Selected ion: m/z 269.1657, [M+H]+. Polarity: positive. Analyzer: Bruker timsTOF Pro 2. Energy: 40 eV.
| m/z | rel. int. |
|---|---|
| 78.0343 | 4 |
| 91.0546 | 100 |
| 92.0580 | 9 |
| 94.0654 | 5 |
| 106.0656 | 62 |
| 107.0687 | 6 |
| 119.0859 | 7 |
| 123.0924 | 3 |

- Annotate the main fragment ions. 123.0924 C7H11N2+, 119.0859 C9H11+, 106.0656 C7H8N+, 94.0654 C6H8N+, 91.0546 C7H7+, 78.0343 C5H4N+
- Fragment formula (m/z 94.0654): C6H8N+
- Loss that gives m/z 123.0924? C10H10O
- Which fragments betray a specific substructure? 91.0546 = benzyl/tropylium
- Top-ranked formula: C17H20N2O
- What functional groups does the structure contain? amide, benzene ring, pyridine
- Name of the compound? 2-phenyl-N-[2-(pyridin-2-yl)ethyl]butanamide
- 2D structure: CCC(C(=O)NCCc1ccccn1)c1ccccc1
